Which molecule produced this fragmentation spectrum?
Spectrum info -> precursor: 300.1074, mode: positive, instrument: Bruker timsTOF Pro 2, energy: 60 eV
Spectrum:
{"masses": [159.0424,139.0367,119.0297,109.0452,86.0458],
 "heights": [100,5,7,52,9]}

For [M+H]+ the neutral molecule weighs 300.1074 - 1.0073 = 299.1001.
10 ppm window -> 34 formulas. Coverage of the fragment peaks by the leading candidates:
C12H12F3N5O +2.4 ppm, 100%
C7H15F2N7O2S +8.4 ppm, 97%
C11H14FN5O4 -9.6 ppm, 100%
Equally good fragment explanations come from C12H12F3N5O and C11H14FN5O4. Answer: C12H12F3N5O, with +2.4 ppm error and RDBE 8.
Main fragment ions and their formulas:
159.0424 C8H6F3+, loss of C4H7N5O
109.0452 C7H6F+, loss of C5H7F2N5O
86.0458 CH4N5+, loss of C11H9F3O
These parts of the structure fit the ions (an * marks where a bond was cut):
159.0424 *C(*)c1cccc(C(F)(F)F)c1
86.0458 *Nc1nnn[nH]1
Our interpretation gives N-(1H-1,2,3,4-tetrazol-5-yl)-2-[3-(trifluoromethyl)phenyl]butanamide (C12H12F3N5O): CCC(C(=O)Nc1nnn[nH]1)c1cccc(C(F)(F)F)c1
